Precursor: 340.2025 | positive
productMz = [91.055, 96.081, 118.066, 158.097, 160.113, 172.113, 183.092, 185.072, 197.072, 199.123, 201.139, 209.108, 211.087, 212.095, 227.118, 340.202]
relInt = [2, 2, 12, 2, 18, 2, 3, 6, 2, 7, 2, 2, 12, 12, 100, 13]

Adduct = [M+H]+
Neutral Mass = 339.1947
Formula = C20H25N3O2
Fragments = 227.118 C14H15N2O+; 212.095 C13H12N2O+; 211.087 C13H11N2O+; 199.123 C13H15N2+; 185.072 C11H9N2O+
Smiles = Cc1ccc(-n2ncc(C(=O)N3CC(O)C4(CC4)C3)c2C(C)C)cc1
Name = 5-[1-(4-methylphenyl)-5-(propan-2-yl)-1H-pyrazole-4-carbonyl]-5-azaspiro[2.4]heptan-7-ol
Instrument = Bruker timsTOF Pro 2
Collision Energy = 40 eV
Ccs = 187.9
